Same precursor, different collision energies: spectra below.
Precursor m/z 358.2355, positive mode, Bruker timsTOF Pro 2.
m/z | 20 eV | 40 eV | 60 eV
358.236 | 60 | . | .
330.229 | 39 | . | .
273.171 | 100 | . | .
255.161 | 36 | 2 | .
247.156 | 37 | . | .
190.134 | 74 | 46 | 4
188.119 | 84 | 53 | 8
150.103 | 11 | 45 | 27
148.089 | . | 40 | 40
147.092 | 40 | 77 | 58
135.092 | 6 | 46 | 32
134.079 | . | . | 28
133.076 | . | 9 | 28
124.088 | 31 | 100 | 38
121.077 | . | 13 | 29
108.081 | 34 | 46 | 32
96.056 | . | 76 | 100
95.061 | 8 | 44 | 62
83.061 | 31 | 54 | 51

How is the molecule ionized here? [M+H]+. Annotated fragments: 247.156 C13H19N4O+, 190.134 C11H16N3+, 188.119 C11H14N3+, 150.103 C8H12N3+, 148.089 C8H10N3+, 147.092 C9H11N2+, 135.092 C8H11N2+, 133.076 C8H9N2+. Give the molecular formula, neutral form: C18H27N7O. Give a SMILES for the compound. n1(CC)nnc(C)c1CNC1CCC(=O)N(C2CC2)C1c1nccn1C.
